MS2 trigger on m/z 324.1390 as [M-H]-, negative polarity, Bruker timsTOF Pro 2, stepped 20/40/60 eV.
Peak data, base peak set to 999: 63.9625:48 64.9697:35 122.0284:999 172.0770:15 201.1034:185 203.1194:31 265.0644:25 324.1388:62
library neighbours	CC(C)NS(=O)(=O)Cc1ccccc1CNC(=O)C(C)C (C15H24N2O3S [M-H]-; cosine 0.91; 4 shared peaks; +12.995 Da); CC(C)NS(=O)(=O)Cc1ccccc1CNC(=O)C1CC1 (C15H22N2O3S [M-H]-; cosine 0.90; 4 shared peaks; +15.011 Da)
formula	C15H23N3O3S
fragments	203.1194 C12H15N2O-; 201.1034 C12H13N2O-; 122.0284 C3H8NO2S-; 64.9697 HO2S-; 63.9625 O2S-
groups	lactam; sulfonamide; benzene ring
smiles	CC(C)NS(=O)(=O)N1CCCNC(=O)C1Cc1ccccc1
